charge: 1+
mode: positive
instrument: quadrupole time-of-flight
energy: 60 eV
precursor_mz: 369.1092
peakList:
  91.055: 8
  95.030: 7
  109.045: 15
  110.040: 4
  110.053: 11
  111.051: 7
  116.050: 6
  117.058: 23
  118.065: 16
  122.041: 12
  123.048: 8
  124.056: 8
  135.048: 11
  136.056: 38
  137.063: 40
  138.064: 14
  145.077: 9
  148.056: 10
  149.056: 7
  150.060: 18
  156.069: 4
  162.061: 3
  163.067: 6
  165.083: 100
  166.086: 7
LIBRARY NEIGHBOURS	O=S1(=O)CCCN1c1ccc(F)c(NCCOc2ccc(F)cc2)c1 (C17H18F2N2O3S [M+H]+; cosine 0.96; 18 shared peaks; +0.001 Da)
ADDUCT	[M+H]+
FORMULA	C17H18F2N2O3S
GROUPS	aniline nitrogen, sulfonamide, benzene ring, aryl fluoride
SMILES	O=S1(=O)CCCN1c1ccc(F)c(NCCOc2ccccc2F)c1
NAME	2-(4-fluoro-3-{[2-(2-fluorophenoxy)ethyl]amino}phenyl)-1lambda6,2-thiazolidine-1,1-dione
